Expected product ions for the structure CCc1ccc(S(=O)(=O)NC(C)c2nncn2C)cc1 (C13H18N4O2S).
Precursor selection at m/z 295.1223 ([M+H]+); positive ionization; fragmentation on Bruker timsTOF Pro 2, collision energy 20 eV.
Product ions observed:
M/Z | INTENSITY (%) | label
----- | ----- | -----
110.072 | 100 | C5H8N3+
295.123 | 97 | C13H19N4O2S+
84.056 | 81 | C3H6N3+
169.032 | 31 | C8H9O2S+
252.081 | 27 | 
212.075 | 22 | C10H14NO2S+
105.070 | 5 | C8H9+
171.029 | 2 | 
CCS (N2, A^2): 169.3
